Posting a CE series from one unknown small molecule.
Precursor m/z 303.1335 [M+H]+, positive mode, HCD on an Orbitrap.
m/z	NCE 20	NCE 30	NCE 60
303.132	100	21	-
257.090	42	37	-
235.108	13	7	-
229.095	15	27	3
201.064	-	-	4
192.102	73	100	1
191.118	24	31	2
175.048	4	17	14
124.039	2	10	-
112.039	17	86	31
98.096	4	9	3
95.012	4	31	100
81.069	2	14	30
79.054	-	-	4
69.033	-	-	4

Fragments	235.108 C12H15N2O3+; 192.102 C11H14NO2+; 191.118 C11H15N2O+; 112.039 C5H6NO2+; 95.012 C5H3O2+; 81.069 C6H9+
Formula	C16H18N2O4
Smiles	N(C(=O)c1ccco1)C1CCCCC1NC(=O)c1ccco1
Name	N-[2-(2-furoylamino)cyclohexyl]-2-furamide
